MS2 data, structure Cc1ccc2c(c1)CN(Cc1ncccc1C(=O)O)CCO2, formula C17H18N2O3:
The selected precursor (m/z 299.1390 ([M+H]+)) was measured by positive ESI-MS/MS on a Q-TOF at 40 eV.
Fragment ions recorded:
#mz,Int.,Annotation
80.0500,12,C5H6N+
92.0503,44,C6H6N+
107.0734,12,C7H9N+
108.0450,32,C6H6NO+
120.0451,41,C7H6NO+
133.0408,10,C7H5N2O+
133.0767,13,C8H9N2+
134.0242,8,C7H4NO2+
135.0908,14,C8H11N2+
136.0398,95,C7H6NO2+
150.0555,31,C8H8NO2+
161.0715,56,C9H9N2O+
163.0508,43,C8H7N2O2+
176.1078,10,C11H14NO+
177.0671,8,C9H9N2O2+
179.0820,100,C9H11N2O2+
Ion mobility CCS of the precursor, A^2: 168.4
